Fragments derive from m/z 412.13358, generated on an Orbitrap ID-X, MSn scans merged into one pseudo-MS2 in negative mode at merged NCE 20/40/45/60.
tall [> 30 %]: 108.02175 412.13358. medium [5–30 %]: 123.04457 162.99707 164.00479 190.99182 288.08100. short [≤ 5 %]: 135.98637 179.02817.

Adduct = [M-H]-
Candidate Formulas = C21H23N3O4S (-0.2 ppm), C24H19F4NO (+1.4 ppm), C15H28ClF4NO3S (-1.4 ppm); 84 CHNOPSFCl formulas within 5 ppm
Formula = C21H23N3O4S
Groups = methoxy; urea; benzene ring; piperidine; thiazole
Smiles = c12nc(NC(=O)N3CCC(Oc4ccc(OC)cc4)CC3)sc1cccc2OC
